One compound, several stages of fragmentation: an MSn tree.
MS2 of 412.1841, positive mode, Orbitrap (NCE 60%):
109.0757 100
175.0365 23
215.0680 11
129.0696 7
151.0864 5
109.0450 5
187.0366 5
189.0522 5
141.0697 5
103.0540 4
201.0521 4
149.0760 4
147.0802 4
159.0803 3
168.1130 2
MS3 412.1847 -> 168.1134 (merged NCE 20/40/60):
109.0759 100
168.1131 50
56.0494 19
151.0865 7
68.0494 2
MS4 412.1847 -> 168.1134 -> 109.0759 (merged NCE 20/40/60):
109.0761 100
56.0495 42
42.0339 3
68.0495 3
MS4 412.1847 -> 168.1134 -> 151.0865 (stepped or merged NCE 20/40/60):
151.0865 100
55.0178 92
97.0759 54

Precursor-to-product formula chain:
C20H25F3N3O3+ -(C12H11F3O2)-> C8H14N3O+ -(C2H5NO)-> C6H9N2+
C20H25F3N3O3+ -(C12H11F3O2)-> C8H14N3O+ -(H3N)-> C8H11N2O+
Ionized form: [M+H]+
What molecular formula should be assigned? C20H24F3N3O3
Structure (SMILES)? Cc1c(CCC(=O)NC2(c3cccc(OC(F)(F)F)c3)CCOCC2)cnn1C
